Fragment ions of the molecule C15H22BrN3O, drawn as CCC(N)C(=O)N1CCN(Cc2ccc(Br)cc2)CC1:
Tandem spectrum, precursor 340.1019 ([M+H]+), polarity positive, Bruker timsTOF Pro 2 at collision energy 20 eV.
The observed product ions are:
168.9638 : 9 C7H6Br+, 255.0493 : 100 C11H16BrN2+, 340.1019 : 55 C15H23BrN3O+
Collision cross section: 178.8
